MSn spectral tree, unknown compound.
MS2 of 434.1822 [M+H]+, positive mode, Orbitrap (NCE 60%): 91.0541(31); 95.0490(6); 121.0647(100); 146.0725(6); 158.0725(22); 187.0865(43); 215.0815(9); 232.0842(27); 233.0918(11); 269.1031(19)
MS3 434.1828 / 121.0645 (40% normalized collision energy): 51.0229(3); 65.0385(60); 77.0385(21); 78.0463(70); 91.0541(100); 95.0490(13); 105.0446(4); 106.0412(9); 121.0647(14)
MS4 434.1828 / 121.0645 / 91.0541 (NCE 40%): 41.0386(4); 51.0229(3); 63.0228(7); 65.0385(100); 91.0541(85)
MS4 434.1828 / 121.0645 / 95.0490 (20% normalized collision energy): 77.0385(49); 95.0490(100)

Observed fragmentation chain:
C23H24N5O4+, minus C15H15N5O3 gives C8H9O+, minus CH2O gives C7H7+
C23H24N5O4+, minus C15H15N5O3 gives C8H9O+, minus C2H2 gives C6H7O+
Q: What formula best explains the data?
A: C23H23N5O4
Q: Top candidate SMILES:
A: CCOc1ccc(-c2cc3c(=O)n(CC(=O)NCc4cccc(OC)c4)ncn3n2)cc1
